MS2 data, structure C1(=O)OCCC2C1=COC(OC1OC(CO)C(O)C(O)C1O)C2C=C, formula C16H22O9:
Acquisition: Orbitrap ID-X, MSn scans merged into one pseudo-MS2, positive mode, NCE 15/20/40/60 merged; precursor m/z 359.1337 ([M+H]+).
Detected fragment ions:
mz,intensity,formula
43.0179,21,C2H3O+
53.0386,15,C4H5+
55.0543,7,C4H7+
67.0542,7,C5H7+
69.0335,7,C4H5O+
71.0491,8,C4H7O+
79.0542,9,C6H7+
81.0699,8,C6H9+
95.0491,10,C6H7O+
97.0284,19,C5H5O2+
99.0440,8,C5H7O2+
111.0805,20,C7H11O+
127.0390,100,C6H7O3+
151.0755,10,C9H11O2+
179.0706,19,C10H11O3+
197.0811,75,C10H13O4+
